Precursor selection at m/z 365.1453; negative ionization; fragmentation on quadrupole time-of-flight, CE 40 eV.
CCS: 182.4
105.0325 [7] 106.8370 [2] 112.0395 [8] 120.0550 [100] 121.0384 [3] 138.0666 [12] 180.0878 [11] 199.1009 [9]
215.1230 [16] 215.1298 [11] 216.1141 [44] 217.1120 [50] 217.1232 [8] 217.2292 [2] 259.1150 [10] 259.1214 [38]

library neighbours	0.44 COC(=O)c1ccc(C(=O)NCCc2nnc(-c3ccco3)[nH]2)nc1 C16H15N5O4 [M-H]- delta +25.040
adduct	[M+HCOO]-
formula	C13H19F3N4O2
groups	amide, alcohol, tertiary amine, piperidine, imidazole, trifluoromethyl
smiles	C(n1ccnc1CN1CCCC(O)(CC(N)=O)C1)C(F)(F)F
